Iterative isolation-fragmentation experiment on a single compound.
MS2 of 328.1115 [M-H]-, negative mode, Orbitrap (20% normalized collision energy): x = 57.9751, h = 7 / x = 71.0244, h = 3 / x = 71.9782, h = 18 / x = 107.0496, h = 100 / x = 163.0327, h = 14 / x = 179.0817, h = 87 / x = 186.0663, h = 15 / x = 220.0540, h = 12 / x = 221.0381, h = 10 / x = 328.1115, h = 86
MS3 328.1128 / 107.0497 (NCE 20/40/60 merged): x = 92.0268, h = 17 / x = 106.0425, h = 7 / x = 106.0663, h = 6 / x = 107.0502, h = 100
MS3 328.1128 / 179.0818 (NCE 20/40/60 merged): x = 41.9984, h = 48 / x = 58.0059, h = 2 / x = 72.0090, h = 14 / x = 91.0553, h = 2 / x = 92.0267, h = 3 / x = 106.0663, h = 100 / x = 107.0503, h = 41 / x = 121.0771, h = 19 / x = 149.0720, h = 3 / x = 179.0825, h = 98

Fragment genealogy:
C17H18N3O2S-, minus C10H11N3OS gives C7H7O-
C17H18N3O2S-, minus C8H7NS gives C9H11N2O2-
{"formula": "C17H19N3O2S", "smiles": "Cc1cccc(OCC(=O)NNC(=S)NCc2ccccc2)c1", "name": "2-{[(3-methylphenyl)oxy]acetyl}-N-(phenylmethyl)hydrazinecarbothioamide"}
